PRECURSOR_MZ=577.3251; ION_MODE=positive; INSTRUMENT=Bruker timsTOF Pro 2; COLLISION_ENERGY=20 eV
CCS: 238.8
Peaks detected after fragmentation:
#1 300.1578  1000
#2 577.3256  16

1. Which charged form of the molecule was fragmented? [2M+Na]+
2. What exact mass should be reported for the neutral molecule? 277.1678
3. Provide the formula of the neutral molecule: C16H23NO3
4. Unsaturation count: 6
